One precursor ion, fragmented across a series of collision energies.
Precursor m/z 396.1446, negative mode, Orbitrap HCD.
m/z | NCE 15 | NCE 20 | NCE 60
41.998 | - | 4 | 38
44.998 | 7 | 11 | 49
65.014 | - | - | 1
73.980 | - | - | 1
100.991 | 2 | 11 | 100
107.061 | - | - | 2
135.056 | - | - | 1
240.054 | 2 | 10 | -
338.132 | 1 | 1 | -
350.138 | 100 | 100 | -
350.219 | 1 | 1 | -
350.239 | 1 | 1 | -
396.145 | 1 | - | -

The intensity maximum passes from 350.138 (C16H21ClN5O2-) at low energy to 100.991 (C3H2ClN2-) at high energy.
Selected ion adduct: [M+HCOO]-. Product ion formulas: 350.138 C16H21ClN5O2-; 100.991 C3H2ClN2-; 41.998 CNO-. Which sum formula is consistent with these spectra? C16H22ClN5O2. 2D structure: Cc1cc(CC(=O)NC2CC(Cn3cc(Cl)cn3)CC2O)n(C)n1.
